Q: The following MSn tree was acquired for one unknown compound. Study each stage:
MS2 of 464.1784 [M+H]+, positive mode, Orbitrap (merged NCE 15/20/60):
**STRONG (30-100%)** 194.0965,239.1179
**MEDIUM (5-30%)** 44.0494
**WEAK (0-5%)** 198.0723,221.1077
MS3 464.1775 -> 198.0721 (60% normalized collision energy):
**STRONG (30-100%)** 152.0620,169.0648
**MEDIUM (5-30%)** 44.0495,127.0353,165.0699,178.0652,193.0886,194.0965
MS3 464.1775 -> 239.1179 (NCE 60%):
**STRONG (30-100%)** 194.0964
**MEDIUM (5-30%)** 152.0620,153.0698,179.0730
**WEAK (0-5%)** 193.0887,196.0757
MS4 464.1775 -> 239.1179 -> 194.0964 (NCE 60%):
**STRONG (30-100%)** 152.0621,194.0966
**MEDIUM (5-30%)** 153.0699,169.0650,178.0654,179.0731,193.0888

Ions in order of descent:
C26H24F2N3O3+ -(C16H14N2O2)-> C10H10F2NO+
C26H24F2N3O3+ -(C11H9F2NO2)-> C15H15N2O+ -(CH3NO)-> C14H12N+
{"formula": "C26H23F2N3O3", "smiles": "c1ccc2c(c1)-c1ccccc1C(NC(=O)C(C)NC(=O)Cc1cc(F)cc(F)c1)C(=O)N2C"}
